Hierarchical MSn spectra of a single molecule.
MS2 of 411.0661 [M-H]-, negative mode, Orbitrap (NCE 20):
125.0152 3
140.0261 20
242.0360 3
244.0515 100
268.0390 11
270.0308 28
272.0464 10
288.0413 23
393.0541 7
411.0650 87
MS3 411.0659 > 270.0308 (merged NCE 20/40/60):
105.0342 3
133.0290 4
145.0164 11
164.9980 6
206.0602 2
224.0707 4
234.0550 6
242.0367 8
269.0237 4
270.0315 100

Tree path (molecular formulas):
C22H17Cl2N2O2- -(C7H8ClN)-> C15H9ClNO2-
- Elemental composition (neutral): C22H18Cl2N2O2
- Top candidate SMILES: O=C(NCc1ccc(Cl)cc1)c1ccccc1C(=O)NCc1ccc(Cl)cc1
- What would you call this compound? N~1~,N~2~-bis(4-chlorobenzyl)phthalamide
